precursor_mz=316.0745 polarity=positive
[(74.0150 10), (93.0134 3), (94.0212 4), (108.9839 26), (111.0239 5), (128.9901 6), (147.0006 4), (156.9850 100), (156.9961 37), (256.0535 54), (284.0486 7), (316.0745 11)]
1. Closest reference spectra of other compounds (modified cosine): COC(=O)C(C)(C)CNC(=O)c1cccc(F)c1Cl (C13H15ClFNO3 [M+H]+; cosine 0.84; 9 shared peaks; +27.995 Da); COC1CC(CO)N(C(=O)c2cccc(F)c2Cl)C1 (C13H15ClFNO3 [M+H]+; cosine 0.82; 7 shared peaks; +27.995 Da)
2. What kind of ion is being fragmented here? [M+H]+
3. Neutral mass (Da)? 315.0674
4. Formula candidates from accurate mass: C14H15ClFNO4 (-0.4 ppm), C10H20Cl2N3O2P (+0.6 ppm), C16H6FN7 (+1.1 ppm), C15H13N3O3S (-1.7 ppm), C13H7F2N7O (-2.5 ppm); 33 CHNOPSFCl formulas within 5 ppm
5. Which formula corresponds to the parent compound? C14H15ClFNO4
6. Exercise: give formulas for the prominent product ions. 256.0535 C12H12ClFNO2+; 156.9850 C7H3ClFO+; 108.9839 C6H2Cl+
7. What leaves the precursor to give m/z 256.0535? C2H4O2
8. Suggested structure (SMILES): COC(=O)C1CC(OC)CN1C(=O)c1ccc(F)cc1Cl
9. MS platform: Orbitrap ID-X, MSn scans merged into one pseudo-MS2
10. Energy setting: NCE 15/20/40/60 merged
